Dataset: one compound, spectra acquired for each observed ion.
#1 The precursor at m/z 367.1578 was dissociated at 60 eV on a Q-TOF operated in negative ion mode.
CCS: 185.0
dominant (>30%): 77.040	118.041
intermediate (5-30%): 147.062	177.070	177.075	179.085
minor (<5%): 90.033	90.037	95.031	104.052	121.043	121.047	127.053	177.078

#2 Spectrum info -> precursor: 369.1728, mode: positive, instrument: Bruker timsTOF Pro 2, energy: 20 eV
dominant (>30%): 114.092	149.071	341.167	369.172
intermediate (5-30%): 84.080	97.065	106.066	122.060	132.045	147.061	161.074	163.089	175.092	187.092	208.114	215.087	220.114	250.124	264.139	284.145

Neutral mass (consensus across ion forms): 368.1651 from 367.1578 as [M-H]-, 368.1655 from 369.1728 as [M+H]+
1. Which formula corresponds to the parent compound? C20H21FN4O2
2. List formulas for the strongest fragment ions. from the [M-H]- precursor, 147.062 C10H8F-; 121.047 C8H6F-; 118.041 C6H4N3-; 77.040 C6H5-
3. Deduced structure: O=C(Cn1nnc2ccccc21)NCC1(c2cccc(F)c2)CCOCC1
4. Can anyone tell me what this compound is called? 2-(1H-1,2,3-benzotriazol-1-yl)-N-{[4-(3-fluorophenyl)oxan-4-yl]methyl}acetamide
